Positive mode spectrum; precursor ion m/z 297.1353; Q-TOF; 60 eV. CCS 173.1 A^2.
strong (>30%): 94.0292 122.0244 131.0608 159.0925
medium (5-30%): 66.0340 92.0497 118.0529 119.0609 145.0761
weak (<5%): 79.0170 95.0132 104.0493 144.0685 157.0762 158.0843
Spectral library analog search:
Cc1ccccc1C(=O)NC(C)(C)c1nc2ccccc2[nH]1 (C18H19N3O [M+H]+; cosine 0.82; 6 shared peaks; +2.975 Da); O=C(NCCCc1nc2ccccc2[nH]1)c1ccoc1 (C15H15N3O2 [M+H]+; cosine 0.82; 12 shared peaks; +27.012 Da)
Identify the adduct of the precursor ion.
[M+H]+
Candidate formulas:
C13H25FO2S2 (+0.1 ppm), C16H16N4O2 (+2.4 ppm), C11H17ClN8 (+5.2 ppm), C9H21FN6S2 (+9.1 ppm); 29 CHNOPSFCl formulas within 10 ppm
Elemental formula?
C16H16N4O2
Main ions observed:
159.0925 C10H11N2+, 122.0244 C6H4NO2+, 94.0292 C5H4NO+
Structure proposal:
c1(C(=O)NCCCc2nc3ccccc3[nH]2)ccc(O)nc1
